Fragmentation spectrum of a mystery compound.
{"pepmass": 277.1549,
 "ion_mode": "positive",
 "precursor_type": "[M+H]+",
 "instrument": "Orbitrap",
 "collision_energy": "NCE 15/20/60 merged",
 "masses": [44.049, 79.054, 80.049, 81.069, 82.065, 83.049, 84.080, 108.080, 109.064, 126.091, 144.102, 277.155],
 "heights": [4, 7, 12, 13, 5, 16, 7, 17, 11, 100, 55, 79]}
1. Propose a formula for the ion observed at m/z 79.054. C6H7+
2. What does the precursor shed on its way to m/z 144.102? C8H7NO
3. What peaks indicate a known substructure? 84.080 = tetrahydropyridinium (piperidine type)
4. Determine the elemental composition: C15H20N2O3
5. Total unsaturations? 7
6. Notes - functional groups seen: carboxylic acid, urea, benzene ring, piperidine
7. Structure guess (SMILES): Cc1cccc(NC(=O)N2CCCC(CC(=O)O)C2)c1
